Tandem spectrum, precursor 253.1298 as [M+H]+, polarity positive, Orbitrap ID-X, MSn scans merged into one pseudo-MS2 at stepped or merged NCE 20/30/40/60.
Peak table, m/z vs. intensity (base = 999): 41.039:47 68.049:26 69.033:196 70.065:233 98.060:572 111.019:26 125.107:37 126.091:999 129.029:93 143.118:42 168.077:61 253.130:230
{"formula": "C11H16N4O3", "smiles": "O=C1CC(C(=O)NCCCN2CCCC2=O)=NN1"}
